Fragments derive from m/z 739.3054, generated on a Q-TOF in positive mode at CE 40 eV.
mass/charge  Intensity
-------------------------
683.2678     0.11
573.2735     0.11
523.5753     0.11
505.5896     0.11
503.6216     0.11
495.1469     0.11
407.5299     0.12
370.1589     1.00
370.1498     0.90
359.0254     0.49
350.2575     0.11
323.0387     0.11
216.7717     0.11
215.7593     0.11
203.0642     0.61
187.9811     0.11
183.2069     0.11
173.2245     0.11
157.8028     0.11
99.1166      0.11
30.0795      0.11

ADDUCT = [2M+H]+
NEUTRAL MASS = 369.1489
FORMULA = C20H20FN3O3
GROUPS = amide; benzene ring; morpholine; furan; pyrazole; aryl fluoride
SMILES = c1(C(=O)N2CCOCC2c2ccc(C)o2)cnn(-c2ccccc2F)c1C
